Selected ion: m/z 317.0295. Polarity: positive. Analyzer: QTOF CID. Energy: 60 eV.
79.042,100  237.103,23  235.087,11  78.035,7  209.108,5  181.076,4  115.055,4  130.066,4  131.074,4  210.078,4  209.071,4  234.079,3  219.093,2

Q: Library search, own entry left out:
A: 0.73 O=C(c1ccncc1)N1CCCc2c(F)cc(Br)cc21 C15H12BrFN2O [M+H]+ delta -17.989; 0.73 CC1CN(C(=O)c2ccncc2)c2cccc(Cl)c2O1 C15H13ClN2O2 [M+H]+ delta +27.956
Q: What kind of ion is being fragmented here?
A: [M+H]+
Q: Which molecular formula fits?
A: C15H13BrN2O
Q: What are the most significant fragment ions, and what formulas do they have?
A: 237.103 C15H13N2O+; 209.108 C14H13N2+; 181.076 C12H9N2+; 79.042 C5H5N+; 78.035 C5H4N+
Q: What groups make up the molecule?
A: amide; benzene ring; pyridine; aryl bromide
Q: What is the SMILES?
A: O=C(Nc1cc2c(cc1Br)CCC2)c1cccnc1
